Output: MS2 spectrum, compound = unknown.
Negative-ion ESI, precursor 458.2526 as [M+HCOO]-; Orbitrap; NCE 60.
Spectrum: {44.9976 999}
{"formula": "C21H31N7O2", "smiles": "CCOc1ccc(-n2nnnc2CN2CCN(C(=O)NC3CCCCC3)CC2)cc1"}
